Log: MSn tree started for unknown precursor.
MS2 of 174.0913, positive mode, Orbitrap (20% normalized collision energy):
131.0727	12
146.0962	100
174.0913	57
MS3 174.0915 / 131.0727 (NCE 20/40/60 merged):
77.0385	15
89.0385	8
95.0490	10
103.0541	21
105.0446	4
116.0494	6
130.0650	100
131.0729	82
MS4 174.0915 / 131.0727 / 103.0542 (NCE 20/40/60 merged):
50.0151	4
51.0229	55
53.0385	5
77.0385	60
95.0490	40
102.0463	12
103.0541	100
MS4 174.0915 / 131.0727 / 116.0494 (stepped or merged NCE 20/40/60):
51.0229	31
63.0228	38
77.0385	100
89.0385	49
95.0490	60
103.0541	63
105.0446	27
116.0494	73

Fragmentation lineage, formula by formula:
C11H12NO+, minus C2H3O gives C9H9N+, minus CH2N gives C8H7+
C11H12NO+, minus C2H3O gives C9H9N+, minus CH3 gives C8H6N+
1. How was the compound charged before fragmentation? [M+H]+
2. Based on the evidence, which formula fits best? C11H11NO
3. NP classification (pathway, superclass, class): Alkaloids > Tryptophan alkaloids
4. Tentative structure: Cc1cccc2c(C=O)cn(C)c12
5. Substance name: 1,7-dimethyl-1H-indole-3-carbaldehyde
6. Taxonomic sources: Lyngbya majuscula
